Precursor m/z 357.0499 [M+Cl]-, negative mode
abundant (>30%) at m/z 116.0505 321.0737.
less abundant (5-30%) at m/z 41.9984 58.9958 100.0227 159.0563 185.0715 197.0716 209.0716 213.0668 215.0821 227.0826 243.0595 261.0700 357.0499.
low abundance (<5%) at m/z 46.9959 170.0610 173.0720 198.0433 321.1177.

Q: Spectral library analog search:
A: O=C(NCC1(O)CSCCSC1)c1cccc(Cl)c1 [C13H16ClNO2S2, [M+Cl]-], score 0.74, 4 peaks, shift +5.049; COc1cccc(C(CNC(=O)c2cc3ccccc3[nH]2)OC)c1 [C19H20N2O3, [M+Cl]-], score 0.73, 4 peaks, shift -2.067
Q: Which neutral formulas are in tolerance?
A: C15H18N2O2S2 (-1.5 ppm), C8H20Cl2N4O5 (-1.8 ppm), C9H21Cl2FN4OS (+2.4 ppm), C14H18Cl2F2N2 (-3.1 ppm), C11H21ClF2O4S (-3.8 ppm); 43 CHNOPSFCl formulas within 5 ppm
Q: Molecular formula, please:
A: C15H18N2O2S2
Q: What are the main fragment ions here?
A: 321.0737 C15H17N2O2S2-; 227.0826 C13H11N2O2-; 215.0821 C12H11N2O2-; 209.0716 C13H9N2O-; 197.0716 C12H9N2O-; 185.0715 C11H9N2O-; 116.0505 C8H6N-; 58.9958 C2H3S-
Q: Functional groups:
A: amide, alcohol, thioether, benzene ring, indole
Q: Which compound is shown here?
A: N-[(6-hydroxy-1,4-dithiepan-6-yl)methyl]-1H-indole-2-carboxamide
Q: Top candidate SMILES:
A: OC1(CNC(=O)c2cc3ccccc3[nH]2)CSCCSC1
Q: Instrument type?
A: Orbitrap ID-X, MSn scans merged into one pseudo-MS2
Q: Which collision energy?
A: NCE 20/30/40/60 merged
